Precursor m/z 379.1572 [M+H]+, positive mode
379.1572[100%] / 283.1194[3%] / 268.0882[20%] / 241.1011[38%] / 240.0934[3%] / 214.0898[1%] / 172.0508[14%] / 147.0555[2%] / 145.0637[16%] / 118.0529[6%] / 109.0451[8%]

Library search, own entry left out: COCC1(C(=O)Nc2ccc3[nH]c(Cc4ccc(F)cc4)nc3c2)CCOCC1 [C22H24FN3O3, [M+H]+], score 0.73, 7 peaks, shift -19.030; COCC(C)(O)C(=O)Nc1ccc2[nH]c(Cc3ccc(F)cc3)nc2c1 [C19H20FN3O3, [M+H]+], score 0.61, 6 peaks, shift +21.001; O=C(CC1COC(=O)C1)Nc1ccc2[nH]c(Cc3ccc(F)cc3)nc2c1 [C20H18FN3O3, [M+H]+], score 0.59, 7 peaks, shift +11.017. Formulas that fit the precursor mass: C21H19FN4O2 (+1.9 ppm), C22H28Cl2O (-4.8 ppm), C16H26O10 (-7.1 ppm), C14H24F2N6S2 (+7.2 ppm); 111 CHNOPSFCl formulas within 10 ppm. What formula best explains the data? C21H19FN4O2. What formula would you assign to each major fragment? 268.0882 C15H11FN3O+, 240.0934 C14H11FN3+, 172.0508 C9H6N3O+, 118.0529 C7H6N2+, 109.0451 C7H6F+. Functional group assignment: amide, nitrile, benzene ring, imidazole, aryl fluoride. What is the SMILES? c12ccc(NC(=O)C3(C#N)CCOCC3)cc1nc(Cc1ccc(F)cc1)[nH]2. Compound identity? 4-cyano-N-{2-[(4-fluorophenyl)methyl]-1H-1,3-benzodiazol-5-yl}oxane-4-carboxamide. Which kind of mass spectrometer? Bruker timsTOF Pro 2. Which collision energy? 20/40/60 eV combined. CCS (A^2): 204.6.
